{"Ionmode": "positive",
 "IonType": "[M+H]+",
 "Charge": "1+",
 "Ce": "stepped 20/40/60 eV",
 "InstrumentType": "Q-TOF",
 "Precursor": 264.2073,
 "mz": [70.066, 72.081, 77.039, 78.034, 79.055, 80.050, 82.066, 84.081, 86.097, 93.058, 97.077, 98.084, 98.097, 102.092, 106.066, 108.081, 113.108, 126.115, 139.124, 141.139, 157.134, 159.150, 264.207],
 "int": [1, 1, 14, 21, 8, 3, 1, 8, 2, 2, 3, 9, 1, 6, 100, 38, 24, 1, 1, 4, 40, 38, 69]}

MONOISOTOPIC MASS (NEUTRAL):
263.1998
Precursor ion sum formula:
C15H26N3O+
List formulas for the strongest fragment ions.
159.150 C8H19N2O+, 157.134 C8H17N2O+, 113.108 C6H13N2+, 108.081 C7H10N+, 106.066 C7H8N+, 98.084 C5H10N2+, 78.034 C5H4N+, 77.039 C6H5+
Formula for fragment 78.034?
C5H4N+
How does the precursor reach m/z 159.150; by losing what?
C7H7N
Anyone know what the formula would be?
C15H25N3O
rdbe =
5
Which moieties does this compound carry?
alcohol, tertiary amine, pyridine, piperazine
Translate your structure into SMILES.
CC(O)CN1CCN(C(C)c2cccnc2)CC1C
